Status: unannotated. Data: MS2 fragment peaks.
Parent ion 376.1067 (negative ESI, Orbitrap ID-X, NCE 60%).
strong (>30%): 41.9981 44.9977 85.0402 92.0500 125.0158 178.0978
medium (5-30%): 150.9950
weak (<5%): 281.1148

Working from [M+HCOO]-: M = 376.1067 - 44.9982 = 331.1085 Da.
Of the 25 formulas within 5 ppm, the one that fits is C17H18ClN3O2 (-0.8 ppm, RDBE 10).
Main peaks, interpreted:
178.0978 C9H12N3O-, loss of C9H7ClO3
150.9950 C8H4ClO-, loss of C10H15N3O3
125.0158 C7H6Cl-, loss of C11H13N3O4
92.0500 C6H6N-, loss of C12H13ClN2O4
85.0402 C3H5N2O-, loss of C15H14ClNO3
41.9981 CNO-, loss of C17H19ClN2O3; cyanate
Substructure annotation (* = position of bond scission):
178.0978 *NCCNC(=O)c1ccc(C)nc1
150.9950 *C(=O)Cc1ccc(Cl)cc1
125.0158 *Cc1ccc(Cl)cc1
92.0500 *c1ccc(C)nc1
So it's Cc1ccc(C(=O)NCCNC(=O)Cc2ccc(Cl)cc2)cn1, which fits C17H18ClN3O2.
